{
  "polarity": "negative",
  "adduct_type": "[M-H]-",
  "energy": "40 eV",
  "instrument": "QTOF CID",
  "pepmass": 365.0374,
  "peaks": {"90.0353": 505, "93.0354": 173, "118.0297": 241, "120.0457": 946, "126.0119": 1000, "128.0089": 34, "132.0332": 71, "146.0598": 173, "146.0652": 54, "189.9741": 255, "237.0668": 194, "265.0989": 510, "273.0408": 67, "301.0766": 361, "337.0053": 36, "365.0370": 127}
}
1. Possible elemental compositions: C9H15ClN8O2S2 (-0.3 ppm), C16H15ClN2O4S (+1.6 ppm), C10H10N10O2S2 (+4.7 ppm), C15H4F2N8O2 (+5.9 ppm), C10H13F2N6O3PS (-7.9 ppm); 170 CHNOPSFCl formulas within 10 ppm
2. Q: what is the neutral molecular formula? C16H15ClN2O4S
3. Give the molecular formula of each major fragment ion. 126.0119 C6H5ClN-; 120.0457 C7H6NO-; 90.0353 C6H4N-
4. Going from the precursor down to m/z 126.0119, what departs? C10H9NO4S
5. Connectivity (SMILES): NS(=O)(=O)c1ccc(C(=O)NC2CCOc3ccccc32)c(Cl)c1
6. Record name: 2-chloro-N-(3,4-dihydro-2H-1-benzopyran-4-yl)-4-sulfamoylbenzamide
